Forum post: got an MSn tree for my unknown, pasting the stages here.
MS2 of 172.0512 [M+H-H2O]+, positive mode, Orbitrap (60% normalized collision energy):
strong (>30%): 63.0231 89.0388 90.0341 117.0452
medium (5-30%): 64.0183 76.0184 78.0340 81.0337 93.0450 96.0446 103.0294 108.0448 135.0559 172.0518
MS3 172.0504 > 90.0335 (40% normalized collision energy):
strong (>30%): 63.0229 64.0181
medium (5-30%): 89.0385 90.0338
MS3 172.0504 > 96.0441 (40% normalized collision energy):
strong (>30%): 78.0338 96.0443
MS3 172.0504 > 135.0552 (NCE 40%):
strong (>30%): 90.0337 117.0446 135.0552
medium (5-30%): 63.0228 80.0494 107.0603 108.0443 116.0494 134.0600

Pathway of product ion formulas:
C9H6N3O+ -(C3H2N2O)-> C6H4N+
C9H6N3O+ -(C4N2)-> C5H6NO+
formula	C9H7N3O2
smiles	c1cnn(-c2ncccc2C(=O)O)c1
